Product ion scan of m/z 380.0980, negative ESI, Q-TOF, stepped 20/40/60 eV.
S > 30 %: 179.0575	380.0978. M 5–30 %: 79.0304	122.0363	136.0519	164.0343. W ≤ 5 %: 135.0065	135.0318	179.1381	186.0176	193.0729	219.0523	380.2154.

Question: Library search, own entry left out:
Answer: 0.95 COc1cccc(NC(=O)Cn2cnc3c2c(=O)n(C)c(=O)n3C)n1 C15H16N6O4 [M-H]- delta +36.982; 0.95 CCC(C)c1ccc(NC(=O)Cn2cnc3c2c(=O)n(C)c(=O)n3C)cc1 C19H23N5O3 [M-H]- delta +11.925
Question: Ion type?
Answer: [M-H]-
Question: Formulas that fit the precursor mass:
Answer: C16H14F3N5O3 (+1.1 ppm), C16H26Cl2NO3P (+6.7 ppm), C11H12F5N9O (-8.5 ppm), C14H24Cl2F3NO3 (-8.5 ppm); 130 CHNOPSFCl formulas within 10 ppm
Question: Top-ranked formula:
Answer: C16H14F3N5O3
Question: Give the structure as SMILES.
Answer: C(F)(F)(F)c1ccc(NC(=O)Cn2cnc3c2c(=O)n(C)c(=O)n3C)cc1
